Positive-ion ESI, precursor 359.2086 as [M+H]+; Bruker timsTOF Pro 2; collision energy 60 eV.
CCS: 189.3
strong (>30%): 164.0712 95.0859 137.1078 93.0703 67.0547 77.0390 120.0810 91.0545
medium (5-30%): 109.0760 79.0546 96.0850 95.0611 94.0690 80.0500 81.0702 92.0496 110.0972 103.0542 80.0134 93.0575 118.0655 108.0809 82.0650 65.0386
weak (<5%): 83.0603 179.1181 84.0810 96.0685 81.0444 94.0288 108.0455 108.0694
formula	C19H26N4O3
smiles	Cc1nc(C2(NC(=O)c3noc4c3CCCCC4)CCCCCC2)no1
